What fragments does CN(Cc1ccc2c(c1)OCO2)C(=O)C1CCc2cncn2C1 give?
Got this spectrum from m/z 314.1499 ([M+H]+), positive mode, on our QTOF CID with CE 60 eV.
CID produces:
(77.0396,31) C6H5+
(79.0551,9) C6H7+
(81.0458,3) C4H5N2+
(105.0340,14) C7H5O+
(121.0766,8) C7H9N2+
(135.0447,100) C8H7O2+
Collision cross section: 175.6
